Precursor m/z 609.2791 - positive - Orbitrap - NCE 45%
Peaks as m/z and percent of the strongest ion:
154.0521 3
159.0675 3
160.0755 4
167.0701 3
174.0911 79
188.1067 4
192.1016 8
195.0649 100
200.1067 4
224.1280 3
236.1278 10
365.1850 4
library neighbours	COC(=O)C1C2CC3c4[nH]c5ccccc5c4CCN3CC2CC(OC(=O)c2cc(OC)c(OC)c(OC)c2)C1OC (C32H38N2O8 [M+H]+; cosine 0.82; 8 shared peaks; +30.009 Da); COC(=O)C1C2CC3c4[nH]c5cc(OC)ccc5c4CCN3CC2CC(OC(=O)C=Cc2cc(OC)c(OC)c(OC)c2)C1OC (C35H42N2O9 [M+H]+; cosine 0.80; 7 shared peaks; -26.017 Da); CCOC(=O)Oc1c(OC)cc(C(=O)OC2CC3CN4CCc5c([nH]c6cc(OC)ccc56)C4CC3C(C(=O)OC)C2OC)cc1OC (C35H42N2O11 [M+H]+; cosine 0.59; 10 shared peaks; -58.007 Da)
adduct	[M+H]+
candidate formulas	C31H46Cl2N4O2S (0.0 ppm), C31H39F3N2O7 (+1.5 ppm), C33H40N2O9 (-2.6 ppm), C20H39F3N8O10 (-3.8 ppm); 287 CHNOPSFCl formulas within 5 ppm
formula	C33H40N2O9
fragments	236.1278 C13H18NO3+, 195.0649 C10H11O4+, 174.0911 C11H12NO+
smiles	COC(=O)C1C2CC3c4[nH]c5cc(OC)ccc5c4CCN3CC2CC(OC(=O)c2cc(OC)c(OC)c(OC)c2)C1OC
name	reserpine
reported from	Rauvolfia serpentina, Rauvolfia verticillata and 12 more
